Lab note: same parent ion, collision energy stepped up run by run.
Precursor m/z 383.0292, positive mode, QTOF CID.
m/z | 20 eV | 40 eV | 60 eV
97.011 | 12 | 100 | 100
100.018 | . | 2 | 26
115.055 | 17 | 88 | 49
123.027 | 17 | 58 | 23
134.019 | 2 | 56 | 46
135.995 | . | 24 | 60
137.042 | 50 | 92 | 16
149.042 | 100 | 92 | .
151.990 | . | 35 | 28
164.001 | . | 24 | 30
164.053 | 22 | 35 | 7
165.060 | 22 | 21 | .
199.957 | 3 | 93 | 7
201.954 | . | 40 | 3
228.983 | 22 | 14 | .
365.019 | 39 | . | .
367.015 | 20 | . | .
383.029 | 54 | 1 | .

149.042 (C9H9S+) rules the low-energy spectrum, and 97.011 (C5H5S+) rules the high-energy one.
1. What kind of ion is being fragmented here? [M+H]+
2. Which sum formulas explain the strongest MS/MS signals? 365.019 C16H14ClN2O2S2+, 228.983 C8H6ClN2O2S+, 199.957 C7H3ClNO2S+, 164.053 C9H10NS+, 149.042 C9H9S+, 137.042 C8H9S+, 135.995 C7H3ClN+, 134.019 C8H6S+
3. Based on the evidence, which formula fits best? C16H15ClN2O3S2
4. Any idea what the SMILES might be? N1(S(=O)(=O)c2ccc(Cl)cc2C#N)CC(CO)C(c2ccsc2)C1
5. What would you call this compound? 5-chloro-2-{[3-(hydroxymethyl)-4-(thiophen-3-yl)pyrrolidin-1-yl]sulfonyl}benzonitrile
